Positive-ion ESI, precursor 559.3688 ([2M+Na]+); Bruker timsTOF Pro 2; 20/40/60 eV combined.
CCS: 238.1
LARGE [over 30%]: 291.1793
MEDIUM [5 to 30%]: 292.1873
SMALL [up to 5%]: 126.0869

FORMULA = C13H24N4O2
FRAGMENTS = 291.1793 C13H24N4NaO2+
SMILES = CC(C)Cn1cc(NC(=O)N(CCO)C(C)C)cn1
